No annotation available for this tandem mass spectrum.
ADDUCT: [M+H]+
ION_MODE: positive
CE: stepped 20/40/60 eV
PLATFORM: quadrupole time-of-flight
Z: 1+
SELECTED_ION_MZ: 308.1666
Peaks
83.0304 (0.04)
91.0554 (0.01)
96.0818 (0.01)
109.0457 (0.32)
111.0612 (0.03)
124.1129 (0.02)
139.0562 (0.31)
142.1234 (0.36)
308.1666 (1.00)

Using [M+H]+, the arithmetic 308.1666 - 1.0073 gives 307.1593 Da for M.
Taking C17H22FNO3 from the 21 candidates at 10 ppm (+3.1 ppm error, RDBE 7).
Annotated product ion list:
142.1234 C8H16NO+, loss of C9H7FO2
139.0562 C8H8FO+, loss of C9H15NO2
111.0612 C7H8F+, loss of C10H15NO3
109.0457 C7H6F+, loss of C10H17NO3; fluorobenzyl
83.0304 C5H4F+, loss of C12H19NO3
Substructures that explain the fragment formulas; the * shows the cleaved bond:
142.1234 *N1CCC2(CCCOC2)C1
139.0562 *Cc1cc(F)ccc1OC
111.0612 *Cc1cc(F)ccc1*
109.0457 *Cc1cc(F)ccc1*
Taken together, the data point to COc1ccc(F)cc1CC(=O)N1CCC2(CCCOC2)C1 (C17H22FNO3).
